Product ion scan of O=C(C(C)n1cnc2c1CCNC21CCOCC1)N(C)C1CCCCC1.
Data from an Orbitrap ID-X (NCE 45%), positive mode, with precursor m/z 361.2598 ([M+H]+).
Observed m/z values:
peaks = {140.1432: (100.0, "C9H18N+"), 112.1118: (60.6, "C7H14N+"), 332.2330: (54.3, "C19H30N3O2+"), 204.0631: 35.3, 114.0914: (28.7, "C6H12NO+"), 58.0650: (24.2, "C3H8N+"), 361.2595: (14.0, "C20H33N4O2+"), 168.1381: (9.7, "C10H18NO+"), 302.2229: (9.4, "C18H28N3O+"), 86.0598: (9.0, "C4H8NO+"), 83.0853: (6.0, "C6H11+"), 150.0908: (4.5, "C9H12NO+"), 165.1020: (4.5, "C9H13N2O+"), 344.2330: (4.1, "C20H30N3O2+"), 303.2179: (3.5, "C17H27N4O+"), 114.1279: (3.2, "C7H16N+"), 250.1546: (3.1, "C13H20N3O2+"), 314.2236: (3.1, "C19H28N3O+"), 177.1025: (2.9, "C10H13N2O+"), 70.0650: (2.8, "C4H8N+")}
